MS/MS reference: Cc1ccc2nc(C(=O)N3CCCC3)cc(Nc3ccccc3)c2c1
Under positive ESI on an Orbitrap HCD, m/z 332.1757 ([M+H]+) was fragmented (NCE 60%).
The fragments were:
+++ [above 30% of base peak] at m/z 233.1071 [C16H13N2+].
++ [5-30%] at m/z 130.0647, 218.0836 [C15H10N2+], 232.0993 [C16H12N2+], 251.1176.
+ [below 5%] at m/z 206.0963.
